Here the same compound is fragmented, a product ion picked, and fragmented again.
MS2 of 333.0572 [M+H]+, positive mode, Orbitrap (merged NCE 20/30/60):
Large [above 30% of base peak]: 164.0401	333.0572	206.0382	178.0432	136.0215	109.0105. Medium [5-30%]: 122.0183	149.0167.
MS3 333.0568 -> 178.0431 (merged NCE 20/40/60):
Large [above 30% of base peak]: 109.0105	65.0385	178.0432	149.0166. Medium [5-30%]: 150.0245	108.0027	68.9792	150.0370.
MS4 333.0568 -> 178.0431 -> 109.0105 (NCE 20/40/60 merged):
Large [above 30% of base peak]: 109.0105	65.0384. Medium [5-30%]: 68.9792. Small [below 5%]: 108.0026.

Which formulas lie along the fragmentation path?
C15H14ClN4OS+ -(C7H6ClNO)-> C8H8N3S+
Q: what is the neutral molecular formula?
C15H13ClN4OS
Identify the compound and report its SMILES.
Cn1c(=NNC(=O)Nc2ccc(Cl)cc2)sc2ccccc21
